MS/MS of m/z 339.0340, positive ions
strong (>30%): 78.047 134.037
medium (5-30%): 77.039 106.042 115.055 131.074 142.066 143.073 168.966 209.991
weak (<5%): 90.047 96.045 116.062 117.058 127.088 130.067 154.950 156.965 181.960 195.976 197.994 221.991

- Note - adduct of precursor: [M+H]+
- Write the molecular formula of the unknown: C14H15BrN2O3
- Annotate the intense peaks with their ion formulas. 134.037 C8H6O2+, 131.074 C9H9N+, 78.047 C6H6+
- What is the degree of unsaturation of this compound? 8
- Compound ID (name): 2-(3-bromophenyl)-2-{methyl[(4-methyl-1,2-oxazol-3-yl)methyl]amino}acetic acid
- Proposed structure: c1(C(C(=O)O)N(C)Cc2nocc2C)cccc(Br)c1
- Instrument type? Bruker timsTOF Pro 2
- Collision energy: 60 eV
- Collision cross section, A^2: 167.6
